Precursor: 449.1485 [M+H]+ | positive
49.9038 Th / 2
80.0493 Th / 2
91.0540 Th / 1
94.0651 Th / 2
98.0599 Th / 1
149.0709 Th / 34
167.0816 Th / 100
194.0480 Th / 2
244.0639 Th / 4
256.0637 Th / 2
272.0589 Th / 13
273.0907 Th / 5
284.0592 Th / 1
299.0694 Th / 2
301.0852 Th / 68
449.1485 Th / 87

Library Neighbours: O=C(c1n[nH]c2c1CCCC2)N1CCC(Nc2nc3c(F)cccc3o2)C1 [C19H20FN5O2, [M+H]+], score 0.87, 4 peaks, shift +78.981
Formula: C23H21ClN6O2
Fragments: 301.0852 C15H14ClN4O+; 272.0589 C14H11ClN3O+; 244.0639 C13H11ClN3+; 149.0709 C8H9N2O+
Groups: amide, benzene ring, pyrazole, pyrimidine, aryl chloride
Smiles: O=C(c1n[nH]c2c1CCCC2)N1CCc2c(nc3cc(-c4ccccc4Cl)[nH]n3c2=O)C1
Instrument: Orbitrap ID-X
Collision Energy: NCE 20/45/60 merged
